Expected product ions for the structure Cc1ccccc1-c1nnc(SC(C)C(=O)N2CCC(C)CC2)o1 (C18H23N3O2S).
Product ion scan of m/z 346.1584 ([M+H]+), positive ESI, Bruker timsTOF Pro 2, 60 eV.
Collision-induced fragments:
69.0702(63) C5H9+,70.0648(31) C4H8N+,71.0728(38) C4H9N+,83.0855(44) C6H11+,84.0809(487) C5H10N+,89.0385(104) C7H5+,90.0462(111) C7H6+,91.0543(703) C7H7+,98.0600(62) C5H8NO+,98.0966(1000) C6H12N+,100.1122(434) C6H14N+,102.0010(87) C3H4NOS+,116.0496(220),117.0573(369),119.0494(701) C8H7O+,126.0915(68) C7H12NO+,126.1277(784) C8H16N+,130.0687(58) C6H12NS+,140.1071(155) C8H14NO+,154.1225(54) C9H16NO+
